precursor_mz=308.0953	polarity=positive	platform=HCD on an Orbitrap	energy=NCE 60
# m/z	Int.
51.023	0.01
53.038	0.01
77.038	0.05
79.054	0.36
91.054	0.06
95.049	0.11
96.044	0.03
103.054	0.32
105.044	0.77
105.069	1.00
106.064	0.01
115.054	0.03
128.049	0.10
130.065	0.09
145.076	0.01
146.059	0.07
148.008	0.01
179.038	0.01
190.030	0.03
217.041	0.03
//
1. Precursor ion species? [M+H]+
2. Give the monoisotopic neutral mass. 307.0892
3. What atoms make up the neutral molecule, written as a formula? C16H13N5S
4. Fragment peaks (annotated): 105.069 C8H9+, 103.054 C8H7+, 91.054 C7H7+, 79.054 C6H7+, 77.038 C6H5+
5. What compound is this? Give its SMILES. c1cccc(CCc2nn3c(-c4ccccn4)nnc3s2)c1
